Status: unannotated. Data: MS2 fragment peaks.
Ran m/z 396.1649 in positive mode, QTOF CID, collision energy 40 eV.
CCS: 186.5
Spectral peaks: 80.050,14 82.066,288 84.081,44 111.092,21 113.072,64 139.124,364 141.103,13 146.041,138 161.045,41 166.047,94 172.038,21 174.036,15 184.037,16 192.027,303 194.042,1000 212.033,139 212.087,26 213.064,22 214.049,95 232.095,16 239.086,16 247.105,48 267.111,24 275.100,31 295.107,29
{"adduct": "[M+H]+", "formula": "C18H20F3N5O2", "groups": "amide; benzene ring; piperidine; trifluoromethyl", "smiles": "CC(=O)N(C)C1CCN(C(=O)c2cn(-c3ccccc3C(F)(F)F)nn2)CC1"}
